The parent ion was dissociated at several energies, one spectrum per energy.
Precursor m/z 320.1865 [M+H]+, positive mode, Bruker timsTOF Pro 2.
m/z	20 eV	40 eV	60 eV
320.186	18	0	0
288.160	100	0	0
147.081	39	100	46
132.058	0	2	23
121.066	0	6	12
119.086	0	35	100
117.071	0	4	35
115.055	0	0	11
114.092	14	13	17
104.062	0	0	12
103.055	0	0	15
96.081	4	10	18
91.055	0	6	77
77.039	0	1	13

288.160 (C17H22NO3+) rules the low-energy spectrum, and 119.086 (C9H11+) rules the high-energy one.
{"formula": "C18H25NO4", "smiles": "COC1(CO)CCN(C(=O)C2CCc3cc(C)ccc3O2)CC1"}
